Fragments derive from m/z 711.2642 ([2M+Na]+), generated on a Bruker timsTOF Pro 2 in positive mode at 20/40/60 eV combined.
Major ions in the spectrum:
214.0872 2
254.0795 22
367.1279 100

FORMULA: C18H20N2O5
SMILES: Cc1ccc(-c2cnc(CCC(=O)N3CCOCC3C(=O)O)o2)cc1
NAME: 4-{3-[5-(4-methylphenyl)-1,3-oxazol-2-yl]propanoyl}morpholine-3-carboxylic acid
